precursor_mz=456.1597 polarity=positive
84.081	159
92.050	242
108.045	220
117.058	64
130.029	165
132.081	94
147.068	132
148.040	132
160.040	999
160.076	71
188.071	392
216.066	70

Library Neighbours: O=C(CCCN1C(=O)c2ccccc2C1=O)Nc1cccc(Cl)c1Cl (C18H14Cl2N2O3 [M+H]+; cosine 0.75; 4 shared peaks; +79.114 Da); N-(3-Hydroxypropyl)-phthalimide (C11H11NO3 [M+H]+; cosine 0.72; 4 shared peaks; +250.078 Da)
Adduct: [M+H]+
Formula: C23H25N3O5S
Diagnostic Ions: 84.081 = tetrahydropyridinium (piperidine type)
Name: 4-(1,3-dioxo-2,3-dihydro-1H-isoindol-2-yl)-N-[4-(piperidine-1-sulfonyl)phenyl]butanamide
Smiles: O=C(CCCN1C(=O)c2ccccc2C1=O)Nc1ccc(S(=O)(=O)N2CCCCC2)cc1
Instrument: Bruker timsTOF Pro 2
Collision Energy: 60 eV
Ccs: 216.2
